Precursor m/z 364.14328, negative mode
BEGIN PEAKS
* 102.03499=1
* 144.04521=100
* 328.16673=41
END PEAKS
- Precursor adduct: [M+Cl]-
- Proposed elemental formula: C18H23N3O3
- Identify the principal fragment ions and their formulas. 328.16673 C18H22N3O3-; 144.04521 C9H6NO-
- Connectivity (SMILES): O=C(NCCCCN1CCOCC1)c1cc(=O)c2ccccc2[nH]1
- Which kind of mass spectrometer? Orbitrap ID-X, MSn scans merged into one pseudo-MS2
- Collision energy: NCE 15/20/40/60 merged
